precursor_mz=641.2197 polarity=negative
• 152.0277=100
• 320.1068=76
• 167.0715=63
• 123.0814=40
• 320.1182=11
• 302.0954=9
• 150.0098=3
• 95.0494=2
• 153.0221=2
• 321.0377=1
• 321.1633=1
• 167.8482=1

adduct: [2M-H]-
neutral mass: 321.1132
formula: C17H20ClNO3
smiles: O=C(O)C1CCC(CC(=O)N2CCc3cc(Cl)ccc32)CC1
instrument: Bruker timsTOF Pro 2
collision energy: 60 eV
ccs: 258.0
